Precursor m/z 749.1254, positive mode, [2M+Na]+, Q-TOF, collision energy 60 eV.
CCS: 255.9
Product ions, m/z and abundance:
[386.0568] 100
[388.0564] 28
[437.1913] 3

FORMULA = C18H15ClFNO4
